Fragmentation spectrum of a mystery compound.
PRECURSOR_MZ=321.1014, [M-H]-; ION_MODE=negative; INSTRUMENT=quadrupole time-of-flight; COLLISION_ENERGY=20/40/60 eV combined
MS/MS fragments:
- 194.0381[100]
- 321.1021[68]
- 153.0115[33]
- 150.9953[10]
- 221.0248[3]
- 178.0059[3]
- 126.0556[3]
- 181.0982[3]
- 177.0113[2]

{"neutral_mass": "322.1084", "precursor_ion": "C16H18ClN2O3-", "fragments": "194.0381 C10H9ClNO-; 153.0115 C8H6ClO-; 150.9953 C8H4ClO-", "formula": "C16H19ClN2O3", "smiles": "CNC(=O)CCCC(=O)NC(C)c1cc2cc(Cl)ccc2o1"}
